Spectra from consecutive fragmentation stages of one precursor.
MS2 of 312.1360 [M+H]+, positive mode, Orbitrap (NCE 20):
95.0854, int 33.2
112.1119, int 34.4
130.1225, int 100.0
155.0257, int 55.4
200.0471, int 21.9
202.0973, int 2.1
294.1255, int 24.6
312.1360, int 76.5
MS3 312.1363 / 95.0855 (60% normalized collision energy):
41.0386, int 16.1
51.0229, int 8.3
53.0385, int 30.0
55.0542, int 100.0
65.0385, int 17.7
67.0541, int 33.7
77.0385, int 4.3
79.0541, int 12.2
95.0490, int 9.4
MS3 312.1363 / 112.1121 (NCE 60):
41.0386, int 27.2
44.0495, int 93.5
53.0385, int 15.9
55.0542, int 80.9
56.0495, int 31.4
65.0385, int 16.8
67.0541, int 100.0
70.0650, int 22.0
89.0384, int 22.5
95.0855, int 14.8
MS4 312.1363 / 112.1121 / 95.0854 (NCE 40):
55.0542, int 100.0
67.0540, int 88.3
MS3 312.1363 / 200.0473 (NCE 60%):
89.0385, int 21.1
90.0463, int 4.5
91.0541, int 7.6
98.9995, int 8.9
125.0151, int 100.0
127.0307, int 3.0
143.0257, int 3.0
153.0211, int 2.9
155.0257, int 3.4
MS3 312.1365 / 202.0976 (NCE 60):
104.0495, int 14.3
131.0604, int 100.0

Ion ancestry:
C16H23ClNO3+, minus C9H12ClNO3 gives C7H11+
C16H23ClNO3+, minus C9H9ClO3 gives C7H14N+, minus H3N gives C7H11+
C16H23ClNO3+, minus C7H12O gives C9H11ClNO2+
C16H23ClNO3+, minus C3H9ClNO gives C13H14O2+
Question: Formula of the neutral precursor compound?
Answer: C16H22ClNO3
Question: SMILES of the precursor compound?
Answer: COc1ccc(Cl)cc1CC(=O)NC1CCCCC1CO
